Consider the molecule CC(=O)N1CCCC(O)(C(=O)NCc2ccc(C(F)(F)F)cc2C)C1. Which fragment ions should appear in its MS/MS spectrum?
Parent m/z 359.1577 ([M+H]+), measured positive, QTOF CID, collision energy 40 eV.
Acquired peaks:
m/z|RelativeIntensity|ion
84.0815|26|C5H10N+
100.0762|31|C5H10NO+
110.0605|8|C6H8NO+
133.0451|4|C9H6F+
142.0867|4|C7H12NO2+
173.0578|100|C9H8F3+
288.1212|4|C14H17F3NO2+
317.1477|16|C15H20F3N2O2+
CCS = 183.3
